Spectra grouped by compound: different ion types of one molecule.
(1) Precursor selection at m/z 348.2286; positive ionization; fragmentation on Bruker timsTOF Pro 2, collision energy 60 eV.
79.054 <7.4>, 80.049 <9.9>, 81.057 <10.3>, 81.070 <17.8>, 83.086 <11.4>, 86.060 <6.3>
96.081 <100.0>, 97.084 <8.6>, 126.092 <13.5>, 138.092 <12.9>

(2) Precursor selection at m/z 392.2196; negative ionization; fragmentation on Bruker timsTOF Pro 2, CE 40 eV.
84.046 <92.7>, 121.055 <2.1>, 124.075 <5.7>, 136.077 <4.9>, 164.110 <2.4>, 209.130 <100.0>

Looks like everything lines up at 347.2213 from 348.2286 as [M+H]+; 347.2214 from 392.2196 as [M+HCOO]- neutral.
- Based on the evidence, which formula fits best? C19H29N3O3
- Which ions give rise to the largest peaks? from the [M+HCOO]- precursor, 209.130 C11H17N2O2-; 136.077 C8H10NO-; 84.046 C4H6NO-
- In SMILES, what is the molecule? Cc1noc(C)c1C(C)(C)NC(=O)C1CCC(NC(=O)C2CC2)CC1
